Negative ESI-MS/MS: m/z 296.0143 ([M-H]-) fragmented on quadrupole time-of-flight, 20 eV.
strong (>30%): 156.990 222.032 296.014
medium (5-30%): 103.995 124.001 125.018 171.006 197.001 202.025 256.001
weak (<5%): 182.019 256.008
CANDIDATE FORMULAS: C9H10F3N3OS2 (-0.5 ppm), C7H15F3NO2PS2 (-6.1 ppm), C16H5F2NO3 (-7.3 ppm), C7H7F3N5O3P (-7.7 ppm), C14H10ClF2NS (+8.5 ppm); 57 CHNOPSFCl formulas within 10 ppm
FORMULA: C9H10F3N3OS2
FRAGMENTS: 256.001 C9H7FN3OS2-; 156.990 C5H5N2S2-; 125.018 C5H5N2S-; 124.001 C3HF3NO-; 103.995 C3F2NO-
SMILES: O=C(CSc1nnc(C2CC2)s1)NCC(F)(F)F
NAME: 2-[(5-cyclopropyl-1,3,4-thiadiazol-2-yl)sulfanyl]-N-(2,2,2-trifluoroethyl)acetamide
